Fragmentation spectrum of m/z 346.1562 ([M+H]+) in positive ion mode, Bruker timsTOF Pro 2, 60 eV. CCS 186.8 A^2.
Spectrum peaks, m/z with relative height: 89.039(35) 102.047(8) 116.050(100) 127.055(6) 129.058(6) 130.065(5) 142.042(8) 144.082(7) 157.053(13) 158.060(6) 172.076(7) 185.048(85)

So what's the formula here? C21H19N3O2
Substructure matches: amide; methoxy; nitrile; benzene ring
Tentative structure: COc1ccccc1-c1c[nH]cc1C(=O)N(C)Cc1ccc(C#N)cc1
